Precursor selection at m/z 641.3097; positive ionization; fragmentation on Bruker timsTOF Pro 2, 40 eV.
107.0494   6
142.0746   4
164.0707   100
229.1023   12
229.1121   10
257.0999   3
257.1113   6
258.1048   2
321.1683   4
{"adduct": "[2M+H]+", "neutral_mass": "320.1525", "formula": "C20H20N2O2", "fragments": "229.1023 C18H13+, 164.0707 C9H10NO2+, 107.0494 C7H7O+", "smiles": "NC(=O)COc1ccc(CNCc2ccc3ccccc3c2)cc1"}
